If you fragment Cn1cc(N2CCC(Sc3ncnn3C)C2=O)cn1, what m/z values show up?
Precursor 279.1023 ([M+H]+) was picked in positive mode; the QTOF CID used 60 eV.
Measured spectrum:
(110.072 1.000) (C5H8N3+)
(108.056 0.570) (C5H6N3+)
(95.061 0.412) (C5H7N2+)
(116.028 0.377) (C3H6N3S+)
(84.056 0.262) (C3H6N3+)
(107.049 0.157)
(83.061 0.143) (C4H7N2+)
(81.045 0.142) (C4H5N2+)
(69.045 0.123) (C3H5N2+)
(68.050 0.113) (C4H6N+)
(93.045 0.100) (C5H5N2+)
(136.089 0.092) (C7H10N3+)
(105.046 0.091) (C6H5N2+)
(164.083 0.090) (C8H10N3O+)
(80.049 0.076)
(82.053 0.062) (C4H6N2+)
CCS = 160.9
